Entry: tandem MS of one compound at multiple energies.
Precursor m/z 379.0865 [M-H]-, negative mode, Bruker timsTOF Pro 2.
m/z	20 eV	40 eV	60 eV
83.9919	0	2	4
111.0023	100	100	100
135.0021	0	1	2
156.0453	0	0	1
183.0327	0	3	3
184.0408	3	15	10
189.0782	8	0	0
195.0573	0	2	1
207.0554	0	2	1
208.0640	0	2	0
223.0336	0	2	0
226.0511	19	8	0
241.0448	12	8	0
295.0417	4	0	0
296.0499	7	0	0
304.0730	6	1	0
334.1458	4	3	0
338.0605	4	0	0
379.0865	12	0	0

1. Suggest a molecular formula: C19H16N4O3S
2. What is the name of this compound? N-(3,5-dimethyl-1,2-oxazol-4-yl)-3-[(pyrimidin-2-ylsulfanyl)methyl]-1-benzofuran-2-carboxamide
3. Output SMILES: Cc1noc(C)c1NC(=O)c1oc2ccccc2c1CSc1ncccn1
